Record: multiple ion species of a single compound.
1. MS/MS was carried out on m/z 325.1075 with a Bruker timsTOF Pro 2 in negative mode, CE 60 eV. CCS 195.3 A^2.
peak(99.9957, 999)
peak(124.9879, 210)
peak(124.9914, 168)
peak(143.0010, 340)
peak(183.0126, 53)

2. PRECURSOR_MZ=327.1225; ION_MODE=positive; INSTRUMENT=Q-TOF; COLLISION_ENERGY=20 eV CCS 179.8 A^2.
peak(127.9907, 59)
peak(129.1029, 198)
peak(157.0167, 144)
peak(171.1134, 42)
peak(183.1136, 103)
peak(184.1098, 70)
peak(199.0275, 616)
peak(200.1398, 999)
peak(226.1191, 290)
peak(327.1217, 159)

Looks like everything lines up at 326.1148 from 325.1075 as [M-H]-; 326.1152 from 327.1225 as [M+H]+ neutral.
Molecular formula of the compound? C14H19ClN4O3
Product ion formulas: from the [M+H]+ precursor, 226.1191 C10H16N3O3+, 200.1398 C9H18N3O2+, 199.0275 C8H8ClN2O2+, 157.0167 C6H6ClN2O+, 129.1029 C6H13N2O+
Putative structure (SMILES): CC(=O)N1CCN(C(=O)CCNC(=O)c2cc(Cl)c[nH]2)CC1
